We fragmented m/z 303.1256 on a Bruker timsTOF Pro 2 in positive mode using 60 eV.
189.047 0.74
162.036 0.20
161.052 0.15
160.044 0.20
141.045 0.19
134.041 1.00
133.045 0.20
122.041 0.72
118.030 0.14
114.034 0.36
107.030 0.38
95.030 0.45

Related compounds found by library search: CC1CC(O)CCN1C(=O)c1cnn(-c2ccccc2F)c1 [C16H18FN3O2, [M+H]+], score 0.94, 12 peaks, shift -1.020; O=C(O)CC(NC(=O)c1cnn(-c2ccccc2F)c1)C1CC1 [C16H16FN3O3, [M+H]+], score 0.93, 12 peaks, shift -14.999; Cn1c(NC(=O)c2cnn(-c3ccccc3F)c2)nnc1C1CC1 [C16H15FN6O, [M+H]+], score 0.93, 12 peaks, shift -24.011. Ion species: [M+H]+. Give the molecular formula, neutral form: C15H15FN4O2. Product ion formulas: 189.047 C10H6FN2O+; 161.052 C9H6FN2+; 160.044 C9H5FN2+; 141.045 C9H5N2+; 95.030 C6H4F+. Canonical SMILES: CC1(C(N)=O)CN(C(=O)c2cnn(-c3ccccc3F)c2)C1.
